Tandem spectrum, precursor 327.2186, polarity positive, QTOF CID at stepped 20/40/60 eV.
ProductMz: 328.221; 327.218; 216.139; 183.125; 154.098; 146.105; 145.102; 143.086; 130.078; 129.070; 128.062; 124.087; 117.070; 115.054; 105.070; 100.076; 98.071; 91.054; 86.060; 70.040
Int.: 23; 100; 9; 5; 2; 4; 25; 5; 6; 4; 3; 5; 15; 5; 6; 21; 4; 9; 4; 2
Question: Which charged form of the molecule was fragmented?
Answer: [M+H]+
Question: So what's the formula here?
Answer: C19H26N4O
Question: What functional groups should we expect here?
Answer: tertiary amine, benzene ring, morpholine
Question: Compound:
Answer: 2-(4-ethyl-4H-1,2,4-triazol-3-yl)-4-[(1,2,3,4-tetrahydronaphthalen-2-yl)methyl]morpholine
Question: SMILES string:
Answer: CCn1cnnc1C1CN(CC2CCc3ccccc3C2)CCO1
